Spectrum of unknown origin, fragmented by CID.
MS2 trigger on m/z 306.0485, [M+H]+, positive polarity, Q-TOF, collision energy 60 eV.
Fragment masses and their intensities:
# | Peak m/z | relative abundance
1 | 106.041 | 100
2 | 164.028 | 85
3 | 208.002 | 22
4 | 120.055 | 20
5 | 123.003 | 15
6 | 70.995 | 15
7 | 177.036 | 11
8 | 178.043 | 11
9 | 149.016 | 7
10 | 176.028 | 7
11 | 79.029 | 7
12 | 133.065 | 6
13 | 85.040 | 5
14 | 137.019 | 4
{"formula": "C12H11N5OS2", "smiles": "Cc1nnc(CSCc2csc(-c3ncccn3)n2)o1", "name": "2-[4-({[(5-methyl-1,3,4-oxadiazol-2-yl)methyl]sulfanyl}methyl)-1,3-thiazol-2-yl]pyrimidine"}
